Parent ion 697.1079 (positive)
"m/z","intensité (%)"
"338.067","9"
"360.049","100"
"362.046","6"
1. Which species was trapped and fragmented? [2M+Na]+
2. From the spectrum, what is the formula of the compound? C16H13F2NO3S
3. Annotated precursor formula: C32H26F4N2NaO6S2+
4. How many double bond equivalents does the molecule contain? 10
5. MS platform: Bruker timsTOF Pro 2
6. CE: 20 eV
7. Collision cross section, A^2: 236.3
